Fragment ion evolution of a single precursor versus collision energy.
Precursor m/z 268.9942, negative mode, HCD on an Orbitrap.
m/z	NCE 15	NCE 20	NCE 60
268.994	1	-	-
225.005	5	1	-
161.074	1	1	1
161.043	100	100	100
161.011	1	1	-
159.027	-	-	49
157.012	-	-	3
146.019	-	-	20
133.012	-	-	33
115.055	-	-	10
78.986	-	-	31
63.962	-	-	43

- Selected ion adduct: [M-H]-
- Which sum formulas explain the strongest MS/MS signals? 159.027 C10H7S-; 146.019 C9H6S-; 133.012 C8H5S-; 78.986 CH3O2S-; 63.962 O2S-
- Proposed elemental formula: C11H10O4S2
- Structure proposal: CS(=O)(=O)Cc1c(C(=O)O)sc2ccccc12
